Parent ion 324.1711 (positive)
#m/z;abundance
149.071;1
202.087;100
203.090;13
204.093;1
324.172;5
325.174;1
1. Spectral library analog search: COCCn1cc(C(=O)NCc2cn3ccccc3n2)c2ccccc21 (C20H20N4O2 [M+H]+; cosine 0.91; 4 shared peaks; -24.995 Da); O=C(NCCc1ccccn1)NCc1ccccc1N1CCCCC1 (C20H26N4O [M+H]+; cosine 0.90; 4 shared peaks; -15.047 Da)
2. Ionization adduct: [M+H]+
3. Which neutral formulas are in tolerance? C19H21N3O2 (+1.4 ppm), C9H19F2N9O2 (+2.6 ppm), C14H21F4N3O (+5.4 ppm); 28 CHNOPSFCl formulas within 10 ppm
4. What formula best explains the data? C19H21N3O2
5. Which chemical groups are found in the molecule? amide, methoxy, benzene ring, pyridine, indole
6. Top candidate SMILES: COCCn1cc(C(=O)NC(C)c2ccccn2)c2ccccc21
7. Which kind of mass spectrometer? Bruker timsTOF Pro 2
8. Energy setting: 20 eV
9. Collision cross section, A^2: 180.8
